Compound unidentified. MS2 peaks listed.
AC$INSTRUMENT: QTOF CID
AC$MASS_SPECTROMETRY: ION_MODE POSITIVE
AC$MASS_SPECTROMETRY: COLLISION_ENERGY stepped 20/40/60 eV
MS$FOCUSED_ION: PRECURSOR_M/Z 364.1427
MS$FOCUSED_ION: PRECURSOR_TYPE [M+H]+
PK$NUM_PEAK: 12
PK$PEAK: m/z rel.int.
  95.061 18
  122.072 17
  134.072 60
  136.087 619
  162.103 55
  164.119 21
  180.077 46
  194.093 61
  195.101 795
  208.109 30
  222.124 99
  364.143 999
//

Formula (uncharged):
C18H22ClN3O3
Molecular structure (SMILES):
COC(=O)C1CCn2c(CCCOc3ccc(Cl)cc3C)nnc2C1
Name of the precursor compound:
methyl 3-[3-(4-chloro-2-methylphenoxy)propyl]-5H,6H,7H,8H-[1,2,4]triazolo[4,3-a]pyridine-7-carboxylate
